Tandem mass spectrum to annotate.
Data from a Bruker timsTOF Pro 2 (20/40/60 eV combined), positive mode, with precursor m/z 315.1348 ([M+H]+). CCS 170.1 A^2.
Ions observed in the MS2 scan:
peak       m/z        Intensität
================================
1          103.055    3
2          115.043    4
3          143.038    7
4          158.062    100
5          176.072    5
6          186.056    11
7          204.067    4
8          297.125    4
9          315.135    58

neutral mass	314.1267
precursor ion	C17H19N2O4+
fragments	297.125 C17H17N2O3+; 186.056 C11H8NO2+; 158.062 C10H8NO+; 143.038 C9H5NO+; 115.043 C8H5N+
neutral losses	H2O (water) to 297.125
formula	C17H18N2O4
rdbe	10
groups	carboxylic acid; amide; methoxy; benzene ring; pyridine; piperidine
smiles	COc1ccc2nc(C(=O)N3CCCC(C(=O)O)C3)ccc2c1
